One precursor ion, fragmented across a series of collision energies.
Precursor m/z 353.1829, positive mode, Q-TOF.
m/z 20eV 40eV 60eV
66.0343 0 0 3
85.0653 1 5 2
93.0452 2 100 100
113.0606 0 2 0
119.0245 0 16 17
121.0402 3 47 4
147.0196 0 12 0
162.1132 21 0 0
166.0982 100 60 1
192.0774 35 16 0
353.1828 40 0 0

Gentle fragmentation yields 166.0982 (C8H12N3O+) as the main ion, while stronger fragmentation makes 93.0452 (C5H5N2+) the main ion.
{"adduct": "[M+H]+", "formula": "C16H24N4O5", "smiles": "COCC(C)(CC(=O)OC)NC(=O)Nc1ccnc(C(=O)N(C)C)c1"}
